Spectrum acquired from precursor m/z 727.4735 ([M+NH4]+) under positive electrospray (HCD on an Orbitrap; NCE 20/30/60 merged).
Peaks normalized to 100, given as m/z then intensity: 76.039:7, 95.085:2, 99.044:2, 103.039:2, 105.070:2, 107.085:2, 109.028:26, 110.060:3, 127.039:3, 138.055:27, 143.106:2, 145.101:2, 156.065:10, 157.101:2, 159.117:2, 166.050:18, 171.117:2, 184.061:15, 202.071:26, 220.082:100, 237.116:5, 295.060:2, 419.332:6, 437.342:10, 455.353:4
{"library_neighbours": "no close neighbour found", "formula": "C38H63NO11", "fragments": "220.082 C8H14NO6+, 138.055 C7H8NO2+, 109.028 C6H5O2+", "class": "Lipids and lipid-like molecules > Prenol lipids > Triterpenoids", "groups": "carboxylic acid; ester; amide; alcohol; steroid-type tetracycle", "name": "Fasciculic acid C", "smiles": "CC(O)(CC(=O)NCC(=O)O)CC(=O)OC1C(O)CC2(C)C3=C(CCC2C1(C)C)C1(C)CCC(C(CO)CCC(O)C(C)(C)O)C1(C)C(O)C3"}
